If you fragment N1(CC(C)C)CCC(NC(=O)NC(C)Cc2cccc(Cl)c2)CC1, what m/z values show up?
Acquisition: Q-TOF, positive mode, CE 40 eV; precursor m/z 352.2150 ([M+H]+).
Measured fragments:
mz[84.081] = 18 / mz[86.097] = 2 / mz[98.097] = 5 / mz[125.016] = 5 / mz[125.120] = 3 / mz[127.087] = 4 / mz[140.144] = 100 / mz[157.170] = 5 / mz[183.150] = 21
CCS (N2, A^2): 180.4
